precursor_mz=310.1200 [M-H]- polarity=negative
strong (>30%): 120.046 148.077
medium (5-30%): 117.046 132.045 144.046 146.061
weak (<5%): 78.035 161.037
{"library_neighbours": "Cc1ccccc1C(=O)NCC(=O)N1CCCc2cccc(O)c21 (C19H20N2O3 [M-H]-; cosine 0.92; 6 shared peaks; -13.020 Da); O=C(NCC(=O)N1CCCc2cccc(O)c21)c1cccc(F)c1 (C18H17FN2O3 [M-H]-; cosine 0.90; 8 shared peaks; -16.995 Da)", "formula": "C17H17N3O3", "groups": "amide; phenol; benzene ring; pyridine", "smiles": "O=C(NCC(=O)N1CCCc2cccc(O)c21)c1cccnc1", "instrument": "Bruker timsTOF Pro 2", "collision_energy": "60 eV", "ccs": "172.8"}
